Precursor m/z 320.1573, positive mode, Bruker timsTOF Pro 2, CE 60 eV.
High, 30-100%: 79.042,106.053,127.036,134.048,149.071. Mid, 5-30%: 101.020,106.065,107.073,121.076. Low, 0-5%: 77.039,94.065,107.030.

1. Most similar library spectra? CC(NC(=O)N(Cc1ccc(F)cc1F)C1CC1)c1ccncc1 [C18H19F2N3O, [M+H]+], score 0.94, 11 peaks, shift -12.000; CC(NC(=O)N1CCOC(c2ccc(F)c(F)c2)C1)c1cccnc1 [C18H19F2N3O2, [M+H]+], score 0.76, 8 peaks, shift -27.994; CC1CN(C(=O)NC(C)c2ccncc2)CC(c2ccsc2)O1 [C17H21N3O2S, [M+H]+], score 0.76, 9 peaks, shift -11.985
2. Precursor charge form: [M+H]+
3. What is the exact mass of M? 319.1496
4. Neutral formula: C17H19F2N3O
5. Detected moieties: urea, benzene ring, pyridine, aryl fluoride
6. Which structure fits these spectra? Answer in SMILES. n1ccc(C(C)NC(=O)N(CC)Cc2c(F)cccc2F)cc1
